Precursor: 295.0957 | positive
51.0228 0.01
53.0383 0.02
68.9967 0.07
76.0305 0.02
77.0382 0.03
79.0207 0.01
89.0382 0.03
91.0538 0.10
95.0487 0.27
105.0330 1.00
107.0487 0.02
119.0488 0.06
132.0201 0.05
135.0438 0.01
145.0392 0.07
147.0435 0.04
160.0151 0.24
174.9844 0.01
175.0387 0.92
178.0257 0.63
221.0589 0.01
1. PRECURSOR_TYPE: [M+H]+
2. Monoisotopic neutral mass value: 294.0892
3. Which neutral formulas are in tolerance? C10H19Cl2F3N2 (+2.3 ppm), C11H11FN6O3 (+2.6 ppm), C18H14O4 (-2.7 ppm), C12H19ClO6 (+4.8 ppm); 24 CHNOPSFCl formulas within 5 ppm
4. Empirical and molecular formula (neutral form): C18H14O4
5. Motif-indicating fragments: 105.0330 = benzoyl, 77.0382 = phenyl
6. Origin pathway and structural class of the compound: Shikimates and Phenylpropanoids; Flavonoids; Chalcones
7. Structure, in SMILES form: COc1c(C(=O)CC(=O)c2ccccc2)ccc2occc12
8. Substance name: Pongamol
9. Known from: Pongamia pinnata, Tephrosia purpurea, Tephrosia falciformis and 4 more
10. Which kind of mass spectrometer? Orbitrap ID-X
11. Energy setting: NCE 60%
